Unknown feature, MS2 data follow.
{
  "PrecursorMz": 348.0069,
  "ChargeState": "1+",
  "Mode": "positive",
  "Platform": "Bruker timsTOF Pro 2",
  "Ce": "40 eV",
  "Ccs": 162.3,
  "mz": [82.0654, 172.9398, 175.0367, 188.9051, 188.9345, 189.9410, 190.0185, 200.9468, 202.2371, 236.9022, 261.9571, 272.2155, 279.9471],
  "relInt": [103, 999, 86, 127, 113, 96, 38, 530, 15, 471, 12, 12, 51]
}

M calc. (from [M+H-H2O]+): 348.0069 + 17.0033 = 365.0102 Da
Allowing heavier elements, C13H17BrFNO3S fits at +1.5 ppm (RDBE 5).
Can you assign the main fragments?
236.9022 C6H3BrFO2S+, loss of C7H13N
172.9398 C6H3BrF+, loss of C7H13NO2S
82.0654 C5H8N+, loss of C8H8BrFO2S
What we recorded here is 1-(5-bromo-2-fluorobenzenesulfonyl)-4-ethylpiperidin-4-ol, with formula C13H17BrFNO3S and SMILES CCC1(O)CCN(S(=O)(=O)c2cc(Br)ccc2F)CC1.
